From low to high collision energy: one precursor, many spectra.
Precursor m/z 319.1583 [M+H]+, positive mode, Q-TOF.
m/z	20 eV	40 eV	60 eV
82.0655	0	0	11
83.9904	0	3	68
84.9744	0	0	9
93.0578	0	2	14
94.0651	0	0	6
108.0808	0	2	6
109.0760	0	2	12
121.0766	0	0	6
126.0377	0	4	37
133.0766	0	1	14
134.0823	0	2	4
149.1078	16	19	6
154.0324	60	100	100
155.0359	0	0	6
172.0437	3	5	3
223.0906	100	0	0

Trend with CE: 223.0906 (C11H15N2OS+) dominant early, 154.0324 (C7H8NOS+) dominant late.
{"formula": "C16H22N4OS", "smiles": "Cc1nn(C)cc1C1CCCN1C(=O)c1csc(C(C)C)n1"}
